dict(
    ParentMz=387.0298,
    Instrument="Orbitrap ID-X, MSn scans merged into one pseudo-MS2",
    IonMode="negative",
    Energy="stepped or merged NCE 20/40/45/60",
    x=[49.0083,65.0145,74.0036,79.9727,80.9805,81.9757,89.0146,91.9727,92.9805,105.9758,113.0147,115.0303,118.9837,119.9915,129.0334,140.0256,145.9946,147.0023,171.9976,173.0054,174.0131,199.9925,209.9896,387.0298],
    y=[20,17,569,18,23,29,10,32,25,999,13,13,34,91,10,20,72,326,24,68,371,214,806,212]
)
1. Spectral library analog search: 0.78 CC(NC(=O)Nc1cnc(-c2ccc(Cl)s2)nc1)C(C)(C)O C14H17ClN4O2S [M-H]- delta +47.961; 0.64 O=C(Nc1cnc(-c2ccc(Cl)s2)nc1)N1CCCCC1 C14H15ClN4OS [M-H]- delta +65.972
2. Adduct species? [M-H]-
3. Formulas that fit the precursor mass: C15H12ClF3N4OS (-0.4 ppm), C16H14ClFO8 (+2.5 ppm), C26H9FOS (+3.3 ppm), C18H5FN6O4 (+3.7 ppm), C14H11ClF2N4O5 (-3.9 ppm); 113 CHNOPSFCl formulas within 5 ppm
4. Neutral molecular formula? C15H12ClF3N4OS
5. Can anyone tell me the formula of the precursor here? C15H11ClF3N4OS-
6. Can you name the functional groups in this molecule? urea, piperidine, pyrrolidine, thiophene, pyrimidine, trifluoromethyl, aryl chloride
7. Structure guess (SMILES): O=C(Nc1cnc(-c2ccc(Cl)s2)nc1)N1CC2CC2(C(F)(F)F)C1
